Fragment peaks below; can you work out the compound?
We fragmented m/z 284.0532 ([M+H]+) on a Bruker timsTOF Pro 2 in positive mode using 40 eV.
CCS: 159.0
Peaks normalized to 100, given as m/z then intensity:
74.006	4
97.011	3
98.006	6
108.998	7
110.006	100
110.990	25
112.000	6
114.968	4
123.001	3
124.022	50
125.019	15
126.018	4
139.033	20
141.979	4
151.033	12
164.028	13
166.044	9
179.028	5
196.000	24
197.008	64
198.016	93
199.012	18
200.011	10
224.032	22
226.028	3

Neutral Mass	283.0449
Fragments	224.032 C9H10N3S2+, 198.016 C7H8N3S2+, 196.000 C7H6N3S2+
Formula	C11H13N3O2S2
Smiles	COC(=O)C(C)Sc1nnc(-c2cccs2)n1C
